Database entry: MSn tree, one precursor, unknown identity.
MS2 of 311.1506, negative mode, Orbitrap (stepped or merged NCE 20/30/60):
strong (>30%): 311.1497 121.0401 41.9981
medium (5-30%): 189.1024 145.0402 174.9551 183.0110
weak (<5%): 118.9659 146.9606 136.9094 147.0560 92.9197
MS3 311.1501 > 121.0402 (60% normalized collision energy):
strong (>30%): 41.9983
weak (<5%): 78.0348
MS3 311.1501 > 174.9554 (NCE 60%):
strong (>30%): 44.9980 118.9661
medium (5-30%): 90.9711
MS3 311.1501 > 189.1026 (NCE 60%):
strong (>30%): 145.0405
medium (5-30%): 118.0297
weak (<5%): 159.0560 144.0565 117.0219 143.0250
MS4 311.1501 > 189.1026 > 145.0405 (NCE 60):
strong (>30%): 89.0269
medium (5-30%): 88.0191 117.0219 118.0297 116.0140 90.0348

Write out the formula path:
C17H19N4O2- -(C11H14N2O)-> C6H5N2O-
C17H19N4O2- -(C6H6N2O)-> C11H13N2O- -(C3H8)-> C8H5N2O-
Adduct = [M-H]-
Formula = C17H20N4O2
Smiles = CCN(CC)c1ccc(C=NNC(=O)c2ccncc2)c(O)c1
